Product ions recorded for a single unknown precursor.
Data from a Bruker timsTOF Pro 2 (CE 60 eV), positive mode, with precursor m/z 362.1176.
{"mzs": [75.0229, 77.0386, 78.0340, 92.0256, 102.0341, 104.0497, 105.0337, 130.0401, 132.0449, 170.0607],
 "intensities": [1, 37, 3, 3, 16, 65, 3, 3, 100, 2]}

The [M+H]+ assignment implies a neutral mass of 362.1176 - 1.0073 = 361.1103 Da.
Accurate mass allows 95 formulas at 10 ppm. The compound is C17H19N3O4S (+1.9 ppm, 10 rings plus double bonds).
Candidate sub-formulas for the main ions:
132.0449 C8H6NO+, loss of C9H14N2O3S
104.0497 C7H6N+, loss of C10H14N2O4S
102.0341 C7H4N+, loss of C10H16N2O4S
77.0386 C6H5+, loss of C11H15N3O4S; phenyl
Substructures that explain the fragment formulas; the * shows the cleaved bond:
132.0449 *Cc1nc2ccccc2o1
Correct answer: CCN(CC)S(=O)(=O)c1ccc(=O)n(Cc2nc3ccccc3o2)c1 with formula C17H19N3O4S
